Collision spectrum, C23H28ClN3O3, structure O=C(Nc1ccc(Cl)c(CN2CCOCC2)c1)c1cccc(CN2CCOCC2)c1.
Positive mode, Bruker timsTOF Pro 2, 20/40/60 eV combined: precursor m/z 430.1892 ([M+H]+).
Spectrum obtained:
90.0471 31 C7H6+
91.0549 35 C7H7+
118.0424 47
119.0499 128 C8H7O+
166.0062 503 C8H5ClNO+
222.0926 148 C15H12NO+
223.0998 84
257.0612 41
258.0691 372 C15H13ClNO+
343.1221 114 C19H20ClN2O2+
430.1904 999 C23H29ClN3O3+
